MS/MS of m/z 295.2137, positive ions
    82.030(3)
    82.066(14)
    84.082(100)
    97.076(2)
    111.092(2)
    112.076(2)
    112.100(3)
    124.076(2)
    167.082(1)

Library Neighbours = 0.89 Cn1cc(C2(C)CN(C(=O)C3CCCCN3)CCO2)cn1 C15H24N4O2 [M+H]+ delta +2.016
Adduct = [M+H]+
Formula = C15H26N4O2
Fragments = 84.082 C5H10N+; 82.066 C5H8N+
Smiles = Cc1noc(C)c1CCNC(=O)N1CCCC(N(C)C)C1
Instrument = Bruker timsTOF Pro 2
Collision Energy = 60 eV
Ccs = 159.4
